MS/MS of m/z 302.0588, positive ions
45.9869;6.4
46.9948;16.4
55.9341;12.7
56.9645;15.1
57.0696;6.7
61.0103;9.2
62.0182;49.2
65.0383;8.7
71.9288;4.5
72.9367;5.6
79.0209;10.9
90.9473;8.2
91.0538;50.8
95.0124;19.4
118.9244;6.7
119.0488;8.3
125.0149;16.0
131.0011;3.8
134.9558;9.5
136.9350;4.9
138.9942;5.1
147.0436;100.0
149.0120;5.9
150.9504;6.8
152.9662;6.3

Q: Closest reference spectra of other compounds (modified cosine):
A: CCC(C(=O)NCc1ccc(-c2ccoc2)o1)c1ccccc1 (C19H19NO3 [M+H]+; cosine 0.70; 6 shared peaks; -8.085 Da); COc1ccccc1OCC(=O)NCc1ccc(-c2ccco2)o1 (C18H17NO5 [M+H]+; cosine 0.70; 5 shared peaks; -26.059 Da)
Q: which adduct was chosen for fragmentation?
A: [M+H]+
Q: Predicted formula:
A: C16H12ClNO3
Q: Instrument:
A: Orbitrap ID-X
Q: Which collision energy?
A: NCE 60
